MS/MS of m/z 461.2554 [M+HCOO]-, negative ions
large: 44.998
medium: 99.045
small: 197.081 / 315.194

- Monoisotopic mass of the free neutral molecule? 416.2563
- Formula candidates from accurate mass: C18H33F5N4O (-0.6 ppm), C15H37FN6O4S (-2.2 ppm), C25H36O5 (+2.2 ppm), C23H38F2O2S (+2.7 ppm), C19H37N4O4P (+4.7 ppm); 30 CHNOPSFCl formulas within 5 ppm
- Elemental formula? C25H36O5
- Formula, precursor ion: C26H37O7-
- What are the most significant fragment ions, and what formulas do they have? 99.045 C5H7O2-; 44.998 CHO2-
- What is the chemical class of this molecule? Lipids and lipid-like molecules > Prenol lipids > Diterpenoids
- What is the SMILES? CC(C)=CCCC1(C)C=CC(OC(=O)C=C(C)C)C(C)(O)C=CC(=O)C(CO)=CC1
- Give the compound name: vibsanin B
- State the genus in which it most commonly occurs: Viburnum
- Instrument: Orbitrap ID-X
- Which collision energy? 20% (normalized)
